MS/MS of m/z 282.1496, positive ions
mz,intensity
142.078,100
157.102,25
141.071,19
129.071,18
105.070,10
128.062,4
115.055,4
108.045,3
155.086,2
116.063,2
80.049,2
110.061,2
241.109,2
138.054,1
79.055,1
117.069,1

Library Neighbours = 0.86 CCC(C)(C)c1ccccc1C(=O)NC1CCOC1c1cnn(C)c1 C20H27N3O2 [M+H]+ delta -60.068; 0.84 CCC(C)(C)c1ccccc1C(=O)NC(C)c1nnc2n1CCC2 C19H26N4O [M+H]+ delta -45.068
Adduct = [M+H-H2O]+
Candidate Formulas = C18H21NO3 (+2.5 ppm), C8H19F2N7O3 (+3.8 ppm), C12H23F2NO5 (-5.2 ppm); 25 CHNOPSFCl formulas within 10 ppm
Formula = C18H21NO3
Precursor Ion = C18H20NO2+
Fragments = 157.102 C12H13+, 142.078 C11H10+, 141.071 C11H9+
Rdbe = 9
Smiles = Cc1ccc(C23CC2CN(C(=O)C2CCC2C(=O)O)C3)cc1
Instrument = Bruker timsTOF Pro 2
Collision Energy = 40 eV
Ccs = 169.7
